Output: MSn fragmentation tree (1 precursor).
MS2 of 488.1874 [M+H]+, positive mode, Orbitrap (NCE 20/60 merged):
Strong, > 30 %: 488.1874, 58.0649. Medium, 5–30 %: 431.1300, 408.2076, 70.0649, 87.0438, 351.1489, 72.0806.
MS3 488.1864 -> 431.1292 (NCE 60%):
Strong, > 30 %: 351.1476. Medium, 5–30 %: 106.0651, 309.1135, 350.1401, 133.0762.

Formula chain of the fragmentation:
C25H26N7O2S+ -(C3H7N)-> C22H19N6O2S+
Chemical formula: C25H25N7O2S
Give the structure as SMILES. N1(C)CCN(c2ccc3nc(-c4ccc5nc(-c6ccc(S(N)(=O)=O)cc6)[nH]c5c4)[nH]c3c2)CC1
